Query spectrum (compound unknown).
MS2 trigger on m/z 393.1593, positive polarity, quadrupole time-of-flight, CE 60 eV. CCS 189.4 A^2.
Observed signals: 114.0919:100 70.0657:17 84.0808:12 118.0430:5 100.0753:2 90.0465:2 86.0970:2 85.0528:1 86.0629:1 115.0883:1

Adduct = [M+H]+
Neutral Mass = 392.1518
Diagnostic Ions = 100.0753 = methylene-morpholinium
Formula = C18H24N4O4S
Rdbe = 9
Groups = amide, tertiary amine, benzene ring, morpholine, pyrazole
Name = 4-(methanesulfonylmethyl)-N-{1-[2-(morpholin-4-yl)ethyl]-1H-pyrazol-4-yl}benzamide
Smiles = CS(=O)(=O)Cc1ccc(C(=O)Nc2cnn(CCN3CCOCC3)c2)cc1
